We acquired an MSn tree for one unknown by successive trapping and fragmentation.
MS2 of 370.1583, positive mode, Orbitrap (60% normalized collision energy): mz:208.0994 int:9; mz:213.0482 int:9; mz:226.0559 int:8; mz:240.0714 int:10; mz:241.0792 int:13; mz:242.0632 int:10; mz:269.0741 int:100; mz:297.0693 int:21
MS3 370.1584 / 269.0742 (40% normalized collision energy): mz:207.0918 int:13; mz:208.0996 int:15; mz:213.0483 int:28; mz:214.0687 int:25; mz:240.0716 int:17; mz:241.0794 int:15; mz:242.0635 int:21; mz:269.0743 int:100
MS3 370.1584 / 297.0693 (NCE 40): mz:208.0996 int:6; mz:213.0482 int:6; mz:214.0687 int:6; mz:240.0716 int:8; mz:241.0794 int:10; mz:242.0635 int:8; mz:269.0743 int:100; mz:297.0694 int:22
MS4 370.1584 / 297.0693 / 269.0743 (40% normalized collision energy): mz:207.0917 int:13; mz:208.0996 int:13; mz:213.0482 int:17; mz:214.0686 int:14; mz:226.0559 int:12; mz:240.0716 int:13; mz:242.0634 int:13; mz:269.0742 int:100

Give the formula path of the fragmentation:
C20H24N3O2S+, minus C5H11NO gives C15H13N2OS+
C20H24N3O2S+, minus C4H11N gives C16H13N2O2S+, minus CO gives C15H13N2OS+
The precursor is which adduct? [M+H]+. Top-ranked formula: C20H23N3O2S. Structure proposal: CCN(CC)C(=O)c1sc2nc(-c3ccco3)c3c(c2c1N)CCCC3.
